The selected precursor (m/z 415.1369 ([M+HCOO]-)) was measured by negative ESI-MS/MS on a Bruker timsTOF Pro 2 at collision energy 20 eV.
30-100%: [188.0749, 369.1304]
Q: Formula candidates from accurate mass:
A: C9H19F5N6O4 (-0.3 ppm), C17H26N2O3S2 (+0.6 ppm), C9H23Cl2F3N8 (+3.3 ppm), C13H24ClFN4O5 (-8.7 ppm), C20H22N2O3S (+9.7 ppm); 96 CHNOPSFCl formulas within 10 ppm
Q: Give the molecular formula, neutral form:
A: C17H26N2O3S2
Q: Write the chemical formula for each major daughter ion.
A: 369.1304 C17H25N2O3S2-; 188.0749 C8H14NO2S-
Q: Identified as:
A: N-[2-methyl-2-(thiophen-2-yl)propyl]-5,5-dioxo-5lambda6-thia-8-azaspiro[3.6]decane-8-carboxamide
Q: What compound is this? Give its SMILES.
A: CC(C)(CNC(=O)N1CCC2(CCC2)S(=O)(=O)CC1)c1cccs1
